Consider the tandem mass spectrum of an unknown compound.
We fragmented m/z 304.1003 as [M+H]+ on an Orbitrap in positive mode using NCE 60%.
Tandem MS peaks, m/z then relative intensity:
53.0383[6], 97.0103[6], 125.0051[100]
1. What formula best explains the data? C16H17NO3S
2. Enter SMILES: Cc1ccc(C(=O)OCC(=O)NCCc2ccccc2)s1
